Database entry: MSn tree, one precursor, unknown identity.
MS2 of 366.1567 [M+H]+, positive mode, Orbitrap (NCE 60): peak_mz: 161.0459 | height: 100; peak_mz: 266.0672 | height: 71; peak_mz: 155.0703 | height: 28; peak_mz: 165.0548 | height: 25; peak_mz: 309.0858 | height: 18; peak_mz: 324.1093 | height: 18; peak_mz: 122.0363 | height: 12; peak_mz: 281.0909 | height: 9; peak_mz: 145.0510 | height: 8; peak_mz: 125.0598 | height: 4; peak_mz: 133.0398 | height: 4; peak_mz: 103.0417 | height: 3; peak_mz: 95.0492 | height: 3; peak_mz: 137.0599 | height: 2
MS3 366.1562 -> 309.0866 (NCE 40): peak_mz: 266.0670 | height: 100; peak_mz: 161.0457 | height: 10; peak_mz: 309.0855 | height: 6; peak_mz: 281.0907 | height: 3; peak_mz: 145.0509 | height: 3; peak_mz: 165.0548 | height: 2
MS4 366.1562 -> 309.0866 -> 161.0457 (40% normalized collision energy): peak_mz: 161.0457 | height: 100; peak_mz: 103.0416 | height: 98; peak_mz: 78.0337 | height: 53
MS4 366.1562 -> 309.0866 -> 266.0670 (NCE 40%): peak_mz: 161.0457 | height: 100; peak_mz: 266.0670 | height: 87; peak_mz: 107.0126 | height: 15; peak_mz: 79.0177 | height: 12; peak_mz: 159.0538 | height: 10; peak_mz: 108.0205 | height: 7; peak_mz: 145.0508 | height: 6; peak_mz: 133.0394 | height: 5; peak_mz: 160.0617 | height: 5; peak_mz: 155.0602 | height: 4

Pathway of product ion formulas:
C19H20N5O3+ -(C4H9)-> C15H11N5O3+
Empirical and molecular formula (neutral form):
C19H19N5O3
Proposed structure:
COc1cc(OC)cc(-c2nc(-c3ccc4nnn(C(C)C)c4c3)no2)c1
Q: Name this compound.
6-[5-(3,5-DIMETHOXYPHENYL)-1,2,4-OXADIAZOL-3-YL]-1-(PROPAN-2-YL)-1H-1,2,3-BENZOTRIAZOLE
